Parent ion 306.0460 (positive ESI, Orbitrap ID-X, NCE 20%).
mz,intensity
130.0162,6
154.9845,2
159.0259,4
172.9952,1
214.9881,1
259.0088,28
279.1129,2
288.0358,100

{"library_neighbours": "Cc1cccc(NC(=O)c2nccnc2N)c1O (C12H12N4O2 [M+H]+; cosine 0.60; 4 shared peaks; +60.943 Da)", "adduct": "[M+H]+", "neutral_mass": "305.0390", "formula": "C14H12ClN3OS", "precursor_ion": "C14H13ClN3OS+", "fragments": "288.0358 C14H11ClN3S+, 159.0259 C10H7S+, 130.0162 C4H5ClN3+", "neutral_losses": "H2O (water) to 288.0358", "smiles": "c1ccc2scc(C(O)CNc3ncc(Cl)cn3)c2c1"}
